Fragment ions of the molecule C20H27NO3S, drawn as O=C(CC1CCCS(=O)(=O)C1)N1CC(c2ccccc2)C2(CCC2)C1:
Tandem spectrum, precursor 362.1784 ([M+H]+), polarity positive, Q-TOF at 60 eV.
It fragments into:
mz | rel. int.
---: | ---:
79.0549 | 90
81.0703 | 284
84.0451 | 75
91.0547 | 373
96.0448 | 287
115.0551 | 75
117.0705 | 95
128.0622 | 164
129.0706 | 406
143.0862 | 119
147.0482 | 332
198.1279 | 42
226.1236 | 319
226.1594 | 48
254.1549 | 999
